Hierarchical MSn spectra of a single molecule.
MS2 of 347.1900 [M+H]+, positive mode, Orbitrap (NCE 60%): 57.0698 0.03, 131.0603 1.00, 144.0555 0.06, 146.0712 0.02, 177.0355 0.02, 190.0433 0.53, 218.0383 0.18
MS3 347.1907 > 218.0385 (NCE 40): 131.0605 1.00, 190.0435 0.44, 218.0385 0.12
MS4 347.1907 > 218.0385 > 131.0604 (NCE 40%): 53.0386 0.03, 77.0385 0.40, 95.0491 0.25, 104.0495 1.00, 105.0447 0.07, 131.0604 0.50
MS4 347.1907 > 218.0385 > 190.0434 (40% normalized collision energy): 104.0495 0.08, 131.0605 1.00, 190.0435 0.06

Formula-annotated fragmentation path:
C18H27N4OS+ -(C8H19N)-> C10H8N3OS+ -(C2HNOS)-> C8H7N2+
C18H27N4OS+ -(C8H19N)-> C10H8N3OS+ -(CO)-> C9H8N3S+
Molecular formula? C18H26N4OS. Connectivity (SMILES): CCCCNc1nc(SCC(=O)NC(C)CC)nc2ccccc12.
